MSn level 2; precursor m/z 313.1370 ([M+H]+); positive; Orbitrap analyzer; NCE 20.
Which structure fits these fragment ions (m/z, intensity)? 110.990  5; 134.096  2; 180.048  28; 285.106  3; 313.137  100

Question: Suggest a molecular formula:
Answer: C18H20N2OS
Question: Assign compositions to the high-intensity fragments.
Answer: 180.048 C9H10NOS+; 110.990 C5H3OS+
Question: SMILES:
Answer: O=C(c1ccsc1)N1CCC(N2CCc3ccccc3C2)C1
